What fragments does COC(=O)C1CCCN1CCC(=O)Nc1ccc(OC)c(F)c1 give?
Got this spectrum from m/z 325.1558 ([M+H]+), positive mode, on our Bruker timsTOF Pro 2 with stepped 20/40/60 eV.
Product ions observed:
82.0659   2 [C5H8N+] / 84.0815   14 [C5H10N+] / 114.0919   55 [C6H12NO+] / 142.0869   100 [C7H12NO2+] / 265.1353   4 [C14H18FN2O2+] / 325.1567   15 [C16H22FN2O4+]
CCS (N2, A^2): 180.1
